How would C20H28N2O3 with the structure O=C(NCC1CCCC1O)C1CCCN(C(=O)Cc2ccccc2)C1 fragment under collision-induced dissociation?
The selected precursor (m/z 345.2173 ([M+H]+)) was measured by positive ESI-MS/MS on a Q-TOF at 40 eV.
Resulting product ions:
#MZ  RA %  Annotation
81.070  8  C6H9+
84.081  57  C5H10N+
91.055  28  C7H7+
111.092  6  C6H11N2+
112.076  100  C6H10NO+
116.107  6  C6H14NO+
180.138  7  C11H18NO+
202.123  16  C13H16NO+
209.165  16  C12H21N2O+
227.176  9  C12H23N2O2+
229.134  9  C14H17N2O+
230.119  8  C14H16NO2+
